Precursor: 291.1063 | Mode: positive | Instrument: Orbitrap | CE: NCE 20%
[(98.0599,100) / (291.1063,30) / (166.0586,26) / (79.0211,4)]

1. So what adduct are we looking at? [M+H]+
2. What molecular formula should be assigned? C11H13F3N4O2
3. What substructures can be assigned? amide; lactam; pyrazole; trifluoromethyl
4. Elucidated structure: O=C1CCCC(C(=O)Nc2cnn(CC(F)(F)F)c2)N1
